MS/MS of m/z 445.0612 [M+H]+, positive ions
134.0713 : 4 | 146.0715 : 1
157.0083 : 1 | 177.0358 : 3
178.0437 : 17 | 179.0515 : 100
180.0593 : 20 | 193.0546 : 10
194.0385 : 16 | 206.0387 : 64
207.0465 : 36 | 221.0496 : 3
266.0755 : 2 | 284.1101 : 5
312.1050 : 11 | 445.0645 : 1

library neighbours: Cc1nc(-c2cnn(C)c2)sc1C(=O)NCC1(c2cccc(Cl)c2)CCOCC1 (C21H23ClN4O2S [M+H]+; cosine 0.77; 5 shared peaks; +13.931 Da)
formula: C17H15F3N4O3S2
rdbe: 11
smiles: Cc1nnc2sc(C(=O)NCc3ccc(S(=O)(=O)C(F)(F)F)cc3)c(N)c2c1C
instrument: Orbitrap ID-X
collision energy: NCE 45
